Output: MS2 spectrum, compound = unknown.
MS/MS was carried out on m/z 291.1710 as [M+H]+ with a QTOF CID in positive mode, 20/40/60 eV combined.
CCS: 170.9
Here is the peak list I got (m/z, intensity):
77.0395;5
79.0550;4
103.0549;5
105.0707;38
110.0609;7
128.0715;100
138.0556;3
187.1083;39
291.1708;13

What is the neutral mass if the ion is [M+H]+? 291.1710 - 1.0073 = 290.1637 Da.
14 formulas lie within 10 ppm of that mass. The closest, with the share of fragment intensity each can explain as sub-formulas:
C16H22N2O3 +2.3 ppm, 100%
C10H23N6O2P +5.9 ppm, 98%
C9H19FN8O2 +7.7 ppm, 98%
Preferred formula C16H22N2O3 -- +2.3 ppm, RDBE 7, strongest fragment support.
Candidate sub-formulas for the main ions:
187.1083 C8H15N2O3+, loss of C8H8
138.0556 C7H8NO2+, loss of C9H15NO
128.0715 C6H10NO2+, loss of C10H13NO
110.0609 C6H8NO+, loss of C10H15NO2
105.0707 C8H9+, loss of C8H14N2O3
103.0549 C8H7+, loss of C8H16N2O3
79.0550 C6H7+, loss of C10H16N2O3
77.0395 C6H5+, loss of C10H18N2O3; phenyl
Fragment-to-structure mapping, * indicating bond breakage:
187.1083 *N(C)C(=O)CN1CCC(C(=O)O)C1
138.0556 *C(=O)CN1CCC(C(*)=O)C1
128.0715 *CN1CCC(C(=O)O)C1
105.0707 *C(C)c1ccccc1
Everything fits CC(c1ccccc1)N(C)C(=O)CN1CCC(C(=O)O)C1, a C16H22N2O3 molecule.
